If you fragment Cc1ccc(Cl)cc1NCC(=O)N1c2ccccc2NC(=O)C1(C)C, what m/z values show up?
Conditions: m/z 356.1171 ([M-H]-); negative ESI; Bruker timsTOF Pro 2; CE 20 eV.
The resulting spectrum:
117.0467; 5 = C7H5N2-
133.0404; 4 = C7H5N2O-
157.0770; 16 = C10H9N2-
175.0879; 100 = C10H11N2O-
180.0216; 5 = C9H7ClNO-
270.0803; 6 = C15H13ClN3-
356.1170; 87 = C19H19ClN3O2-
CCS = 185.3
